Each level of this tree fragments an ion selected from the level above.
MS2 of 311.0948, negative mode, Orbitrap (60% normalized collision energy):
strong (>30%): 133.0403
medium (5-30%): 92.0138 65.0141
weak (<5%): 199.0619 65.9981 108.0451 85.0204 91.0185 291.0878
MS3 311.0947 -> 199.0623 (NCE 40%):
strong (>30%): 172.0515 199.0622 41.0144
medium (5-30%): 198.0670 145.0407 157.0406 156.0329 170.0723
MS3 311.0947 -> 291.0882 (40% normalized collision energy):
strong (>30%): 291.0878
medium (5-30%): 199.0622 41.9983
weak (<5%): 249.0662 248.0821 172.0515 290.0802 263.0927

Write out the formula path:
C16H12FN4O2- -(C6H5FO)-> C10H7N4O-
C16H12FN4O2- -(FH)-> C16H11N4O2-
Q: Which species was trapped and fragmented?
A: [M-H]-
Q: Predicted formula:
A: C16H13FN4O2
Q: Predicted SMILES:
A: Oc1cccc(Nc2ncc(F)c(Nc3cccc(O)c3)n2)c1
